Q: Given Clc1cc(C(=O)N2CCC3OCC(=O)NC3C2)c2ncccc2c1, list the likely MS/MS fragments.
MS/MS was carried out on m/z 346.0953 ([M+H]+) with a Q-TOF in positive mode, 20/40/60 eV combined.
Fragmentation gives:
#M/Z I(rel) ion
126.0339 0.037 C9H4N+
127.0421 0.122 C9H5N+
162.0109 0.482 C9H5ClN+
190.0059 1.000 C10H5ClNO+
346.0962 0.485 C17H17ClN3O3+
CCS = 171.2
